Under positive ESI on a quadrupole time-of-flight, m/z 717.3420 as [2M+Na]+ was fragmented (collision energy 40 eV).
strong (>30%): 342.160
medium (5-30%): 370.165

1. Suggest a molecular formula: C17H22FN5O2
